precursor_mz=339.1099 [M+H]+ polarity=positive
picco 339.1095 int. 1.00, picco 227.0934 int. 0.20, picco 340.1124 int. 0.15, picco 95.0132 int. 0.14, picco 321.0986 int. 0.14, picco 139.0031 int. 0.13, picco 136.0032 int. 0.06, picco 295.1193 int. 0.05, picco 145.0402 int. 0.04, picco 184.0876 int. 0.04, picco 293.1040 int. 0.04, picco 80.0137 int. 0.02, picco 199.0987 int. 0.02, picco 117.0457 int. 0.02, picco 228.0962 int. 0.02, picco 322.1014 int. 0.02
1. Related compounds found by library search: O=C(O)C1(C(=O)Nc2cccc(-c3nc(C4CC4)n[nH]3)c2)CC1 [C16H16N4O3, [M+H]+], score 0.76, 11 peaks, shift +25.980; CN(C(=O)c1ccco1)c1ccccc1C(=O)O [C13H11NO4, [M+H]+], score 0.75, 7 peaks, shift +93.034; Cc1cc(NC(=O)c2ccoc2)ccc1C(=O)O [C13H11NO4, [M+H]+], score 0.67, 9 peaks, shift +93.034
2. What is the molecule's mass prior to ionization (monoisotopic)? 338.1015
3. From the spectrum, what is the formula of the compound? C17H14N4O4
4. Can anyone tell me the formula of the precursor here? C17H15N4O4+
5. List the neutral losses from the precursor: H2O (water) to 321.0986, CO2 (carbon dioxide) to 295.1193, CH2O2 (formic acid (or H2O + CO)) to 293.1040
6. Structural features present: carboxylic acid; amide; benzene ring; furan
7. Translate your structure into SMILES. O=C(O)c1ccc(C(=O)Nc2cccc(-c3nc(C4CC4)n[nH]3)c2)o1
8. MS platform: Bruker timsTOF Pro 2
9. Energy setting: stepped 20/40/60 eV
10. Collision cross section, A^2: 186.3
